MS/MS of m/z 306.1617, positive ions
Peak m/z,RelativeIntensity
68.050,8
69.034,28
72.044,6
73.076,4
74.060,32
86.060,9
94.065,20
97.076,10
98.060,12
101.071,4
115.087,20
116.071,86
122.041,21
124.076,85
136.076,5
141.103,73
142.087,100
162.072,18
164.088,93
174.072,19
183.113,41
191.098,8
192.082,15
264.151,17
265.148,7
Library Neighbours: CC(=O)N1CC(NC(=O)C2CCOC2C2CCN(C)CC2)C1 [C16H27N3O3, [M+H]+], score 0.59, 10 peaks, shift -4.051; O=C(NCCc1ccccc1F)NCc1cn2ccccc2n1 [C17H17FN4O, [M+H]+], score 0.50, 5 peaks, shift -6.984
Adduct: [M+H]+
Formula: C16H20FN3O2
Precursor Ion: C16H21FN3O2+
Fragments: 183.113 C9H15N2O2+, 164.088 C10H11FN+, 141.103 C7H13N2O+, 124.076 C7H10NO+, 122.041 C7H5FN+, 115.087 C5H11N2O+, 74.060 C3H8NO+, 69.034 C4H5O+
Smiles: CC(=O)N1CC(NC(=O)C2CCN(c3ccccc3F)C2)C1
Instrument: Bruker timsTOF Pro 2
Collision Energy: 40 eV
Ccs: 161.0
